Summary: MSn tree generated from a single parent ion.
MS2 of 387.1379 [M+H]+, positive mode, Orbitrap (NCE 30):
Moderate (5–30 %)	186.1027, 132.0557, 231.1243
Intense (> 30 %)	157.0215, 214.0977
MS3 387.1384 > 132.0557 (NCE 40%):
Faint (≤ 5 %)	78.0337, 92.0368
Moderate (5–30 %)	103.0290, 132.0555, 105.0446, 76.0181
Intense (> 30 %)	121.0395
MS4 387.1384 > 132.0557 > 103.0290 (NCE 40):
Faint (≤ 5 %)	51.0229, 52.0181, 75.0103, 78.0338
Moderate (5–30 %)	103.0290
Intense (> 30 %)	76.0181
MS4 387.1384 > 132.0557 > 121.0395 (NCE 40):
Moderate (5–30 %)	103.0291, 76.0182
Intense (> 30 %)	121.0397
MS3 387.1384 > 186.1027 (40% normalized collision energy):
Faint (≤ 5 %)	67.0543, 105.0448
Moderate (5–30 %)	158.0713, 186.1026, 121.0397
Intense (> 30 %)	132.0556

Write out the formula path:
C20H21ClFN4O+ -(C13H15ClFNO)-> C7H6N3+ -(CH3N)-> C6H3N2+
C20H21ClFN4O+ -(C9H9ClFNO)-> C11H12N3+
Formula: C20H20ClFN4O
Smiles: Clc1ccc(C(C)NC(=O)C2CCN(c3ccc(C#N)cn3)CC2)cc1F
